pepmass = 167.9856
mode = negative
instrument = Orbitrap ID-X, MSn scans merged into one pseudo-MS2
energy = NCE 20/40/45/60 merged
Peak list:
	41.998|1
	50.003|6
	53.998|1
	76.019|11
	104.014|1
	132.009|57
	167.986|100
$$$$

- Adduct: [M-H]-
- From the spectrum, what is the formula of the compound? C7H4ClNO2
- Best-matching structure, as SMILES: O=c1[nH]c2cc(Cl)ccc2o1
- So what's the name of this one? chlorzoxazone
